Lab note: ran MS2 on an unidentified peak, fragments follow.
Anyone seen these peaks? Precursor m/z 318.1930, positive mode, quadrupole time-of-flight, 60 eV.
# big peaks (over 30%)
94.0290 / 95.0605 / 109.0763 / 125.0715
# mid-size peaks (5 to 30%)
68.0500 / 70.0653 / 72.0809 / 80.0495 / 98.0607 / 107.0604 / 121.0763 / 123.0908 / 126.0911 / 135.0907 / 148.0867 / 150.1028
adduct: [M+H]+
neutral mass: 317.1852
precursor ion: C16H24N5O2+
fragments: 148.0867 C8H10N3+, 125.0715 C6H9N2O+, 121.0763 C7H9N2+, 109.0763 C6H9N2+, 98.0607 C5H8NO+, 95.0605 C5H7N2+, 94.0290 C5H4NO+, 72.0809 C4H10N+
formula: C16H23N5O2
rdbe: 8
groups: amide, tertiary amine, morpholine, pyrazole
smiles: CCN1CCOC(CNC(=O)c2ccc[nH]2)C1c1cnn(C)c1
